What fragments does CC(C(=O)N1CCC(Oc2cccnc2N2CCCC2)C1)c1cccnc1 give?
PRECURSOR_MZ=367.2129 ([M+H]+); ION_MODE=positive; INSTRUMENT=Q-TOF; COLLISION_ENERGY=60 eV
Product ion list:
Tall [> 30 %]: m/z 165.1027 [C9H13N2O+] 163.0867 [C9H11N2O+] 123.0558 [C6H7N2O+] 106.0655 [C7H8N+]
Medium [5–30 %]: m/z 203.1198 [C12H15N2O+] 135.0567 [C7H7N2O+] 134.0605 [C8H8NO+] 121.0400 [C6H5N2O+] 111.0556 94.0292 [C5H4NO+] 82.0288 [C4H4NO+] 78.0337 [C5H4N+] 70.0651 [C4H8N+]
Short [≤ 5 %]: m/z 108.0812 [C7H10N+] 79.0545 77.0386 [C6H5+]
CCS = 180.1
